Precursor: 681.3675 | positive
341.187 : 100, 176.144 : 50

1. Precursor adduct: [2M+H]+
2. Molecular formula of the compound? C20H24N2O3
3. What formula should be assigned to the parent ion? C40H49N4O6+
4. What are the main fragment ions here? 341.187 C20H25N2O3+, 176.144 C12H18N+
5. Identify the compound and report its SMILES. CC(NC(=O)c1ccoc1)C(=O)N1CC(C(C)(C)C)c2ccccc21
6. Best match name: N-[1-(3-tert-butyl-2,3-dihydro-1H-indol-1-yl)-1-oxopropan-2-yl]furan-3-carboxamide
7. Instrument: Bruker timsTOF Pro 2
8. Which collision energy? 20 eV
9. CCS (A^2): 248.9
